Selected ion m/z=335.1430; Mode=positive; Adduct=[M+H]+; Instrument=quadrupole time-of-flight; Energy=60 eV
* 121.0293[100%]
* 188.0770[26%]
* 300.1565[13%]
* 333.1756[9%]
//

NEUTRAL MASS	334.1351
FORMULA	C17H22N2O3S
GROUPS	amide; piperidine; furan; thiazole
SMILES	c1sc(=O)n(CCC(=O)N2CCC(C)CC2c2ccco2)c1C
